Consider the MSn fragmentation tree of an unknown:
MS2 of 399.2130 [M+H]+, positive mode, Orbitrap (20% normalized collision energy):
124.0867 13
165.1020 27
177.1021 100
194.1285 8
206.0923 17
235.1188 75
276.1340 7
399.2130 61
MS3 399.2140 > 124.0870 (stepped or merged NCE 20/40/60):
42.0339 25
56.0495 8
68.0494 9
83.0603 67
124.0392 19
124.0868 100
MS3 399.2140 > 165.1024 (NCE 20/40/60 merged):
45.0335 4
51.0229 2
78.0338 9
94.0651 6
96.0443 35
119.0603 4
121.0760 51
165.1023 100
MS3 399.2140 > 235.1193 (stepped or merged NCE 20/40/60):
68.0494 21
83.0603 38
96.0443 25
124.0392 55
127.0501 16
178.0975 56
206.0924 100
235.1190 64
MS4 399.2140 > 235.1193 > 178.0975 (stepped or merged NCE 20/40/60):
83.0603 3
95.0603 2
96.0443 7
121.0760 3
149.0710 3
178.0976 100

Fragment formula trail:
C20H27N6O3+ -(C14H17N3O3)-> C6H10N3+
C20H27N6O3+ -(C11H14N4O2)-> C9H13N2O+
C20H27N6O3+ -(C9H12N2O)-> C11H15N4O2+ -(C2H3NO)-> C9H12N3O+
Question: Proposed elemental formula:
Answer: C20H26N6O3
Question: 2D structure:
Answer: CN1C(=O)CC(C(=O)NCc2cccnc2N2CCOCC2)C1c1nccn1C
